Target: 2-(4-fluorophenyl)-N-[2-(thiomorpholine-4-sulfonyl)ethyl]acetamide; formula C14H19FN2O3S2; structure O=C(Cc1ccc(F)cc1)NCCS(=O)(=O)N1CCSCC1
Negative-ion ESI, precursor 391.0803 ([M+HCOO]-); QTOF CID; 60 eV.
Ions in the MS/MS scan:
      m/e intensity
===================
  63.9629        43
  64.9711        62
  78.9865        10
 102.0373        18
 104.9882        10
 104.9902         2
 105.9969         4
 120.0134       100
 149.0390        93
 150.0371         3
 165.9985        65
 178.0647         3
